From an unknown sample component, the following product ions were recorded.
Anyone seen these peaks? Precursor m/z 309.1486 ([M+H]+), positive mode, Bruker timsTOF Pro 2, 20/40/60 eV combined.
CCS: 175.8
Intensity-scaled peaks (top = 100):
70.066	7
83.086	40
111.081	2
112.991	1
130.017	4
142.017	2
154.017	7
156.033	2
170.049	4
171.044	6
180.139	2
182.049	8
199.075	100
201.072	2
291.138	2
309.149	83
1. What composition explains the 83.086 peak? C6H11+
2. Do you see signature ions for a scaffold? 70.066 = pyrrolinium (proline/pyrrolidine immonium)
3. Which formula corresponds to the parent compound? C15H21ClN4O
4. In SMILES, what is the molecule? O=C(C1CCCCC1)N1CCC(Nc2ncc(Cl)cn2)C1
